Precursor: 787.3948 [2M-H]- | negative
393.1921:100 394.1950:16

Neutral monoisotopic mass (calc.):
394.2005
Top-ranked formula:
C22H26N4O3
State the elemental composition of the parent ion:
C44H51N8O6-
Rings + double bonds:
12
Which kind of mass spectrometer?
Bruker timsTOF Pro 2
Collision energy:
40 eV
CCS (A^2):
277.2
